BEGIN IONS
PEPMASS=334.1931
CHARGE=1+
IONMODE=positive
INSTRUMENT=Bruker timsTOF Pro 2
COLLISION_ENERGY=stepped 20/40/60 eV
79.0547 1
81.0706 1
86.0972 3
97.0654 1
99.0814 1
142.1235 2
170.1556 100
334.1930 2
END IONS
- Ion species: [M+H]+
- Molecular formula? C18H24FN3O2
- Assigned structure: CCCN(Cc1nc(-c2ccccc2F)no1)CC1CCCCO1
- Name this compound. {[3-(2-fluorophenyl)-1,2,4-oxadiazol-5-yl]methyl}[(oxan-2-yl)methyl]propylamine
